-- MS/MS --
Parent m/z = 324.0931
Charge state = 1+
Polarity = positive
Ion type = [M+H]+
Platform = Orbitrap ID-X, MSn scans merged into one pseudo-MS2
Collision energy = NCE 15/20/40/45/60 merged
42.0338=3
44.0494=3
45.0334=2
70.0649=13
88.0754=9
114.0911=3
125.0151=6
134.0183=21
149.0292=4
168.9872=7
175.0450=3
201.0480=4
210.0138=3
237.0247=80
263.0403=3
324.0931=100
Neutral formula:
C15H18ClN3OS
Assign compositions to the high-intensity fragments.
237.0247 C11H10ClN2S+; 201.0480 C11H9N2S+; 125.0151 C7H6Cl+; 88.0754 C4H10NO+; 70.0649 C4H8N+; 44.0494 C2H6N+; 42.0338 C2H4N+
Characteristic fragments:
125.0151 = chlorobenzyl
Top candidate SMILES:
OCCN1CCN(c2nc(-c3ccc(Cl)cc3)cs2)CC1
